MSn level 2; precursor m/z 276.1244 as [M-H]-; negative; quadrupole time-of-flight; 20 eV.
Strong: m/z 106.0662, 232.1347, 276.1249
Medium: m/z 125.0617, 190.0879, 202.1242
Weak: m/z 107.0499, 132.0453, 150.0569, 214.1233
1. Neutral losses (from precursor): CO2 (carbon dioxide) to 232.1347
2. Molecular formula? C15H19NO4
3. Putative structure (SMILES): Cc1ccc(C(=O)O)cc1NC(=O)CCC1CCCO1
